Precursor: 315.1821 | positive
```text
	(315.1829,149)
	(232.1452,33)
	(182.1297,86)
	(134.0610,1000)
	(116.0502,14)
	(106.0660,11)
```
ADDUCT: [M+H]+
CANDIDATE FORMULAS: C8H24FN8O2P (+1.4 ppm), C17H22N4O2 (+1.7 ppm), C14H23FN4O3 (-1.9 ppm), C14H28F2O3S (+6.7 ppm), C10H27FN6S2 (+8.1 ppm); 28 CHNOPSFCl formulas within 10 ppm
FORMULA: C17H22N4O2
FRAGMENTS: 232.1452 C13H18N3O+; 182.1297 C9H16N3O+; 134.0610 C8H8NO+
SMILES: CNc1ccccc1C(=O)N1CCN(Cc2cc(C)on2)CC1
NAME: N-methyl-2-{4-[(5-methyl-1,2-oxazol-3-yl)methyl]piperazine-1-carbonyl}aniline
INSTRUMENT: Bruker timsTOF Pro 2
COLLISION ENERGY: 20 eV
CCS: 168.4
